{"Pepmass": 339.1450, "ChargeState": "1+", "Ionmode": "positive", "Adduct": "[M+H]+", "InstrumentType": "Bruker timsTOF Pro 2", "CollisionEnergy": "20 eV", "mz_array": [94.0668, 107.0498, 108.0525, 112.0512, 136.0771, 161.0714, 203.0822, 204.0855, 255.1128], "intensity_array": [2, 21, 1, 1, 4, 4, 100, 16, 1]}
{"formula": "C18H18N4O3", "fragments": "203.0822 C11H11N2O2+; 161.0714 C9H9N2O+; 136.0771 C8H10NO+; 107.0498 C7H7O+", "smiles": "COc1ccccc1C(NC(=O)Nc1ccccc1)c1noc(C)n1"}
